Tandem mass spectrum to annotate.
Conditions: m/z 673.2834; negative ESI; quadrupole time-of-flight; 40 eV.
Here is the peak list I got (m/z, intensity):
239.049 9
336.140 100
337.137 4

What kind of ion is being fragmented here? [2M-H]-
Which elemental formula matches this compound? C16H23N3O3S
Annotated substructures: sulfonamide, urea, benzene ring, pyrrolidine
Structure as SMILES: CCNS(=O)(=O)c1cccc(CNC(=O)N2CC3CCC3C2)c1
